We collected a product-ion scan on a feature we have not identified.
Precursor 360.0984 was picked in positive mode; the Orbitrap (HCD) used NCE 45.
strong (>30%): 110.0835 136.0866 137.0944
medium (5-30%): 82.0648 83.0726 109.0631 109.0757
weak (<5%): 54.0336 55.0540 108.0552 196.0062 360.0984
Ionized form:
[M+H]+
Q: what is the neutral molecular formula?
C15H16F3N3O2S
Annotated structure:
C1CCc2c(NS(=O)(=O)c3ccc(CC(F)(F)F)cc3)cnn2C1
